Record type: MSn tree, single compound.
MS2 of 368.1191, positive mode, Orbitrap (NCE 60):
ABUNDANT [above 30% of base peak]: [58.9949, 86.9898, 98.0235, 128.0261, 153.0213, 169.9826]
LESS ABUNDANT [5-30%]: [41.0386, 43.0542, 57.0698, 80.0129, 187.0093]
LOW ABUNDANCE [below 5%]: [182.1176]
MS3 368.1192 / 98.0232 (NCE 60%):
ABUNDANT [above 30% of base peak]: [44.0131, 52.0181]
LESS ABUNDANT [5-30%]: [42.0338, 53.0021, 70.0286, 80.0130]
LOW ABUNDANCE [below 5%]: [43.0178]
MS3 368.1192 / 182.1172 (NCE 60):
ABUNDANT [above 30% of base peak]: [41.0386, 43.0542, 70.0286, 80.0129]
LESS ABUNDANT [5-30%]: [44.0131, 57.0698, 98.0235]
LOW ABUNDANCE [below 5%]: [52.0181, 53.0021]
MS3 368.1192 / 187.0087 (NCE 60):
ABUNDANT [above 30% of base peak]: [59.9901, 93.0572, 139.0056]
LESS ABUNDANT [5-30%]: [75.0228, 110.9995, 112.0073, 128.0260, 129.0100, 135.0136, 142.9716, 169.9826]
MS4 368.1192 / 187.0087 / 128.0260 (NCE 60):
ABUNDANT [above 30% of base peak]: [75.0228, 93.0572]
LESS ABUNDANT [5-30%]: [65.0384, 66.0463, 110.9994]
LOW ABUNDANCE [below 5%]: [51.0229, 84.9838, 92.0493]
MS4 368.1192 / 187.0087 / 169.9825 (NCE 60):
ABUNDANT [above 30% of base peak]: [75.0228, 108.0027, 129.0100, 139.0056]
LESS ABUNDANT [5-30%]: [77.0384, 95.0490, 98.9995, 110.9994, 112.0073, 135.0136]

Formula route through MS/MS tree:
C17H23ClN3O2S+, minus C13H19ClN2S gives C4H4NO2+
C17H23ClN3O2S+, minus C7H7ClN2S gives C10H16NO2+
C17H23ClN3O2S+, minus C10H15NO2 gives C7H8ClN2S+, minus CHNS gives C6H7ClN+
C17H23ClN3O2S+, minus C10H15NO2 gives C7H8ClN2S+, minus H3N gives C7H5ClNS+
1. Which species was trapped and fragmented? [M+H]+
2. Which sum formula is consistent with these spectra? C17H22ClN3O2S
3. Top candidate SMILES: CCCCCCNC(=O)CC1SC(Nc2ccc(Cl)cc2)=NC1=O
